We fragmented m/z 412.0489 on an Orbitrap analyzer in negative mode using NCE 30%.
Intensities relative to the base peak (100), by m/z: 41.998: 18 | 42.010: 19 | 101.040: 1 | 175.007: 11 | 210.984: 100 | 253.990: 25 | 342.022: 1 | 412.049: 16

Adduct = [M-H]-
Formula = C18H13Cl2N7O
Fragments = 253.990 C10H6Cl2N3O-, 210.984 C9H5Cl2N2-, 41.998 CNO-
Smiles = O=C(NC(c1ccccc1)c1nn[nH]n1)c1ccn(-c2ccc(Cl)cc2Cl)n1
